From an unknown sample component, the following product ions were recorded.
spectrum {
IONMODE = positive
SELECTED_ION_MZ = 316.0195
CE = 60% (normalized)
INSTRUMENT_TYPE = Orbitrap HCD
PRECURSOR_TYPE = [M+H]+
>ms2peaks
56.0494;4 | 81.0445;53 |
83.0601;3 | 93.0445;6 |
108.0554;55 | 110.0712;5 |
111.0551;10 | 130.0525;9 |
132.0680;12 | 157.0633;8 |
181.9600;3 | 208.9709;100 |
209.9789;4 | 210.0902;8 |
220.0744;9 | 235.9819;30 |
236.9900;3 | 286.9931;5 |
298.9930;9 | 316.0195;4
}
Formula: C13H10BrN5
Smiles: Brc1ccc2ncnc(NCc3ncccn3)c2c1
